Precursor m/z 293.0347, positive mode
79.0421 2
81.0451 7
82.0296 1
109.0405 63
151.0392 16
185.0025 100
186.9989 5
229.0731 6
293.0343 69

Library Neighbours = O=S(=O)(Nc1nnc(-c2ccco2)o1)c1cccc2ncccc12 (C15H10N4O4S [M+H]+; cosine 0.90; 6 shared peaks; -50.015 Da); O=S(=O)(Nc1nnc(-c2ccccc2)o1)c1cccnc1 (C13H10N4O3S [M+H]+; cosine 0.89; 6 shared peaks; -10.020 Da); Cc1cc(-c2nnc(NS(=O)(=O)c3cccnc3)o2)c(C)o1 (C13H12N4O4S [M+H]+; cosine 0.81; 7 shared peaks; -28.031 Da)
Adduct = [M+H]+
Formula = C11H8N4O4S
Groups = sulfonamide, pyridine, furan
Smiles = O=S(=O)(Nc1nnc(-c2ccco2)o1)c1cccnc1
Instrument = Bruker timsTOF Pro 2
Collision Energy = 20 eV
Ccs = 168.7
